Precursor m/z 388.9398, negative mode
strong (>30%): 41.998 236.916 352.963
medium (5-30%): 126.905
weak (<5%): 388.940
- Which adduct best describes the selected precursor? [M+Cl]-
- Top-ranked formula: C9H11IN2O5
- Class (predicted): Pyrimidine nucleosides / Pyrimidine 2-deoxyribonucleosides
- Functional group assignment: alcohol, pyrimidine
- Structure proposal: O=c1[nH]c(=O)n(C2CC(O)C(CO)O2)cc1I
- Name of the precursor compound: idoxuridine
- Instrument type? Orbitrap ID-X
- CE: stepped or merged NCE 15/20/60
